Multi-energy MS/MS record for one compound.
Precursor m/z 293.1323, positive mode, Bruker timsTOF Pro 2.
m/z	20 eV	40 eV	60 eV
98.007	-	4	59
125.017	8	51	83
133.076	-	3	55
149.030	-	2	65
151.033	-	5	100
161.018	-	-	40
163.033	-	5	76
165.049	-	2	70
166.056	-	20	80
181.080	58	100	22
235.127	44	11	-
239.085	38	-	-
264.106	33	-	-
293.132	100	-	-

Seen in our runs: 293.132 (C15H21N2O2S+) tops the low-energy scan, 151.033 (C7H7N2S+) tops the high-energy scan.
Give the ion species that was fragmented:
[M+H]+
Assigned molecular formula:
C15H20N2O2S
Structure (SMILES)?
C(#N)c1sc(C(C)(C)C)cc1NC(=O)COCC1CC1
